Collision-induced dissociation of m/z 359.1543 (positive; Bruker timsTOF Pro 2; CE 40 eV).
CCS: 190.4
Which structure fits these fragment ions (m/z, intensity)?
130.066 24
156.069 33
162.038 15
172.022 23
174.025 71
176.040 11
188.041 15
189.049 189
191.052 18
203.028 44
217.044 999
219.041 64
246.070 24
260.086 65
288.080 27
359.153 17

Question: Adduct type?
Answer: [M+H]+
Question: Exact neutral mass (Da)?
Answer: 358.1463
Question: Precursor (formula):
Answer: C18H23N4O2S+
Question: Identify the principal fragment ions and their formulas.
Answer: 260.086 C13H14N3OS+, 217.044 C11H9N2OS+, 203.028 C10H7N2OS+, 189.049 C10H9N2S+, 174.025 C9H6N2S+, 156.069 C10H8N2+
Question: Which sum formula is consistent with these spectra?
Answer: C18H22N4O2S
Question: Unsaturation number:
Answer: 10
Question: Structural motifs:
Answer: amide, thioether, benzene ring, pyrrolidine, imidazole
Question: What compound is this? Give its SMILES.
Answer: CSc1nccn1-c1cccc(C(=O)N(C)CC(=O)N2CCCC2)c1
